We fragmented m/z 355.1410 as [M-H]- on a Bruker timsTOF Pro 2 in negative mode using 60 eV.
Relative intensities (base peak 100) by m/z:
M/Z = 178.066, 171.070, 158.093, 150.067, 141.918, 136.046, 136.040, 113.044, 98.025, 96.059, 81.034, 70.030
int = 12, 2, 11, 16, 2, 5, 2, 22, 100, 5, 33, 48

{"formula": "C18H20N4O4", "smiles": "C1(=O)CC(C(=O)Nc2ccn(CC(=O)O)n2)CN1Cc1ccc(C)cc1", "name": "2-(3-{1-[(4-methylphenyl)methyl]-5-oxopyrrolidine-3-amido}-1H-pyrazol-1-yl)acetic acid"}
